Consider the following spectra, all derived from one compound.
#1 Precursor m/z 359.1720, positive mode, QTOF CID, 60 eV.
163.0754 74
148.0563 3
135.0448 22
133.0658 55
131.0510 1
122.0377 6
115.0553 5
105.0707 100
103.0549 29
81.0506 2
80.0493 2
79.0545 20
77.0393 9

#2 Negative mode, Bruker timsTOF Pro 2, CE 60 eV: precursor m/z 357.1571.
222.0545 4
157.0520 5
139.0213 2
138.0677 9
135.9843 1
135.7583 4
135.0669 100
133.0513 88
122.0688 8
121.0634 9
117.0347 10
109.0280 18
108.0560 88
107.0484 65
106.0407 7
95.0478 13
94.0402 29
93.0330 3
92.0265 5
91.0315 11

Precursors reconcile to 358.1647 from 359.1720 as [M+H]+, 358.1644 from 357.1571 as [M-H]-.
1. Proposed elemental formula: C18H22N4O4
2. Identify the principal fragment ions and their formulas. from the [M-H]- precursor, 133.0513 C6H5N4-, 109.0280 C6H5O2-, 108.0560 C5H6N3-, 107.0484 C7H7O-, 94.0402 C4H4N3-
3. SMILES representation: COC1CN(C(=O)C(C)(C)c2ccc3c(c2)OCO3)CC1c1c[nH]nn1
